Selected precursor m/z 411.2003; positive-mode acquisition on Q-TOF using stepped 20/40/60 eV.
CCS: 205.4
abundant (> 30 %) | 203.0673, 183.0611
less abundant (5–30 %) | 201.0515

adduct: [M+H]+
formula: C23H24F2N4O
rdbe: 13
groups: amide, tertiary amine, benzene ring, piperazine, pyrazole, aryl fluoride
smiles: Cc1cc(C(=O)N2CCN(C(c3ccc(F)cc3)c3ccc(F)cc3)CC2)nn1C
name: 1-[bis(4-fluorophenyl)methyl]-4-(1,5-dimethyl-1H-pyrazole-3-carbonyl)piperazine
